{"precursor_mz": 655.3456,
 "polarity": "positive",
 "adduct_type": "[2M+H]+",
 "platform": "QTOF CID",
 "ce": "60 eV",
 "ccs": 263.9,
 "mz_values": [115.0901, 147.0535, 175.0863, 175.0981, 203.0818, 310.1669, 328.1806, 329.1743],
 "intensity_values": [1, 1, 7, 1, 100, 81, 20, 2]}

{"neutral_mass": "327.1695", "formula": "C17H21N5O2", "fragments": "310.1669 C17H20N5O+, 203.0818 C11H11N2O2+, 175.0863 C10H11N2O+", "groups": "amide; urea; benzene ring; pyrazole", "smiles": "CCCc1cc(NC(=O)c2cccc(N3CCCNC3=O)c2)n[nH]1"}
